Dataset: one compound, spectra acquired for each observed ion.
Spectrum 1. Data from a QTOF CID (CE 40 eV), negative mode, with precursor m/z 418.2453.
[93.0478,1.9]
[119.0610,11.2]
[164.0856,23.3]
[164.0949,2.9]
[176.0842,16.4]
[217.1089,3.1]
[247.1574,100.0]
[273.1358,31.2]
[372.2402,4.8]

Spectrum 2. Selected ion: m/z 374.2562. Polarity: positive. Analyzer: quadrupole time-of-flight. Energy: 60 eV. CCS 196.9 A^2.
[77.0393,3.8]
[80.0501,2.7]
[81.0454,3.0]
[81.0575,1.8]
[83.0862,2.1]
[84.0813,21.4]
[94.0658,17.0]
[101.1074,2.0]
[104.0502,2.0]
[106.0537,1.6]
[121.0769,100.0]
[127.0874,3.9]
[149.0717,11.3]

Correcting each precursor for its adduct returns 373.2471 from 418.2453 as [M+HCOO]-; 373.2489 from 374.2562 as [M+H]+.
Proposed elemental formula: C20H31N5O2
Give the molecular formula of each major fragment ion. from the [M+HCOO]- precursor, 372.2402 C20H30N5O2-; 273.1358 C14H17N4O2-; 247.1574 C13H19N4O-; 176.0842 C9H10N3O-; 119.0610 C7H7N2-
Can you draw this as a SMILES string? O=C(NC1CCCCC1)NC1CCN(C(=O)C2CCc3[nH]ncc3C2)CC1
